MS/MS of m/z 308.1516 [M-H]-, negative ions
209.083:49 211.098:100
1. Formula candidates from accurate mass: C9H20F5N5O (+0.2 ppm), C17H19N5O (-0.3 ppm), C9H23N7O3S (+1.8 ppm), C14H28FNOS2 (-2.5 ppm); 11 CHNOPSFCl formulas within 5 ppm
2. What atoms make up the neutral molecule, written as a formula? C17H19N5O
3. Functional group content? pyridine; pyrimidine
4. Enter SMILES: CC1=NOC(CNc2nc(-c3cccnc3)nc3c2CCC3)C1
5. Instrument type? Orbitrap ID-X
6. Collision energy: NCE 60
